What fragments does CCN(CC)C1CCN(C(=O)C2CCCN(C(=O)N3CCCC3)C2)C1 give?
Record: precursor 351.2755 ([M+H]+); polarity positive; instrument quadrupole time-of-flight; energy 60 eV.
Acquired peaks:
peak_mz:84.082; relInt:0.12
peak_mz:85.041; relInt:0.15
peak_mz:98.061; relInt:0.33
peak_mz:98.097; relInt:0.16
peak_mz:126.129; relInt:0.28
peak_mz:141.103; relInt:1.00
peak_mz:169.134; relInt:0.34
peak_mz:252.171; relInt:0.21
Ion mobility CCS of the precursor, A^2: 181.9
